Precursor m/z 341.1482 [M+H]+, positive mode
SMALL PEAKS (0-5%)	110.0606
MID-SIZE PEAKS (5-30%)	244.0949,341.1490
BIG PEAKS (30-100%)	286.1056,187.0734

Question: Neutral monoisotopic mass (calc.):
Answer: 340.1399
Question: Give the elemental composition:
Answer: C17H19F3N2O2
Question: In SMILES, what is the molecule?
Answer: C#CCNC(=O)CCNC(=O)C(C)(C)c1cccc(C(F)(F)F)c1
Question: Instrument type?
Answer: Bruker timsTOF Pro 2
Question: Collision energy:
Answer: 20 eV
Question: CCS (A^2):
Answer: 180.9
